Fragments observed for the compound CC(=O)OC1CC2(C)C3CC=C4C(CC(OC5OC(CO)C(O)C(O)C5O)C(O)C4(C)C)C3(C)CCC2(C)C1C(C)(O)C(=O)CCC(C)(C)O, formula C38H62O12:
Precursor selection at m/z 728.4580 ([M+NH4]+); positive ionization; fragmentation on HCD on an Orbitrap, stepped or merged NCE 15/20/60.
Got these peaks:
113.0960 (100, C7H13O+), 651.4107 (48, C36H59O10+), 489.3580 (31, C30H49O5+), 95.0854 (31, C7H11+), 471.3476 (25, C30H47O4+), 453.3370 (20, C30H45O3+), 185.1174 (16, C10H17O3+), 121.1011 (12, C9H13+), 69.0696 (10, C5H9+), 107.0853 (10, C8H11+), 633.4002 (10, C36H57O9+), 119.0854 (9, C9H11+), 81.0696 (9, C6H9+), 159.1169 (9, C12H15+), 435.3265 (9, C30H43O2+), 109.1010 (8, C8H13+), 93.0697 (7, C7H9+), 145.1012 (7, C11H13+), 133.1011 (7, C10H13+), 171.1170 (7, C13H15+)
